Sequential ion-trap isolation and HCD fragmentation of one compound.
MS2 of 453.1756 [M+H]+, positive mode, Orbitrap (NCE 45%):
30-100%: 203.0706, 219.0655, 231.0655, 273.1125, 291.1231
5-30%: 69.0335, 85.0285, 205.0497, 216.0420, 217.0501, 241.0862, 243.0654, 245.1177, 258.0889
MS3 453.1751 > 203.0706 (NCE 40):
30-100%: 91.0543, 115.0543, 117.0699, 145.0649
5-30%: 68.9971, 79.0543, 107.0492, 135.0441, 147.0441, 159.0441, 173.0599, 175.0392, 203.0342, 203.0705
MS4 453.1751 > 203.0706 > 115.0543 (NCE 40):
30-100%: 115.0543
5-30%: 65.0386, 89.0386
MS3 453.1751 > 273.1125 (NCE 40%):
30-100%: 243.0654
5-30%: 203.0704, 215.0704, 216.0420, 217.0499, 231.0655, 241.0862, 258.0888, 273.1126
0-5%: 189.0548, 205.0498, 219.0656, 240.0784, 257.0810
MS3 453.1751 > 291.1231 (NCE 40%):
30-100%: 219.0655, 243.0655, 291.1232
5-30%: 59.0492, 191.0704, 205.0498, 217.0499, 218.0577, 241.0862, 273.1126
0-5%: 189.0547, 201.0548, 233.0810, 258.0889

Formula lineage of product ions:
C22H29O10+ -(C10H18O7)-> C12H11O3+ -(C3H4O3)-> C9H7+
C22H29O10+ -(C6H12O6)-> C16H17O4+
C22H29O10+ -(C6H10O5)-> C16H19O5+
What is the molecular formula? C22H28O10
Natural-product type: Polyketides / Chromanes / Chromones
Tentative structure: COc1c2c(cc3oc(C)cc(=O)c13)OC(C(C)(C)OC1OC(CO)C(O)C(O)C1O)C2
Common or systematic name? 5-O-Methylvisammioside
Taxonomic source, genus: Saposhnikovia
